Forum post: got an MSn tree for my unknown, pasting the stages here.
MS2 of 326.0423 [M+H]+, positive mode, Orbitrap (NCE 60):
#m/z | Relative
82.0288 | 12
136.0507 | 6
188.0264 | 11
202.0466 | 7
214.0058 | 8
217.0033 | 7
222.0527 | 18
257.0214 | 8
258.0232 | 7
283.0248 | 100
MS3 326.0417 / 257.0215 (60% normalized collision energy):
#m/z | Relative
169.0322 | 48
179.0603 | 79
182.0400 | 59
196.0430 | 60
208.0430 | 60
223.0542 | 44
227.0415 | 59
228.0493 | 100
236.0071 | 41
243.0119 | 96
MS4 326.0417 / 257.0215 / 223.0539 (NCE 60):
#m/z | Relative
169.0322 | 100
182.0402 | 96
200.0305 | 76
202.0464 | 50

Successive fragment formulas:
C13H8ClF3N5+, minus CHN4 gives C12H7ClF3N+
1. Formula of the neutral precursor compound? C13H7ClF3N5
2. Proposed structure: FC(F)(F)c1cc(-c2cncc(-c3nn[nH]n3)c2)ccc1Cl
